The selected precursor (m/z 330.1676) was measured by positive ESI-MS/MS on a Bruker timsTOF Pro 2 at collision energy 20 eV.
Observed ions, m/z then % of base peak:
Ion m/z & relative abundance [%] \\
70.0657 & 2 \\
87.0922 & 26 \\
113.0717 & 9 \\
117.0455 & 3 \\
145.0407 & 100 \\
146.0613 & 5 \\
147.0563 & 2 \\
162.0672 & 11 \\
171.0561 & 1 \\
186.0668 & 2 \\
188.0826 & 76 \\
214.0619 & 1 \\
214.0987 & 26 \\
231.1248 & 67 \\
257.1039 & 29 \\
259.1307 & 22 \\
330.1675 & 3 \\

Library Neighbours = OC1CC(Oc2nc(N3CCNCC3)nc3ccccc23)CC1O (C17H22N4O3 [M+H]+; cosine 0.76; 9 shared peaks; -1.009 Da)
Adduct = [M+H]+
Neutral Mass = 329.1600
Formula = C15H19N7O2
Fragments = 259.1307 C12H15N6O+; 214.0987 C12H12N3O+; 146.0613 C9H8NO+; 113.0717 C5H9N2O+; 87.0922 C4H11N2+
Smiles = CCNC(=O)N1CCN(C(=O)c2ccccc2-n2cnnn2)CC1
Name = N-ethyl-4-[2-(1H-1,2,3,4-tetrazol-1-yl)benzoyl]piperazine-1-carboxamide
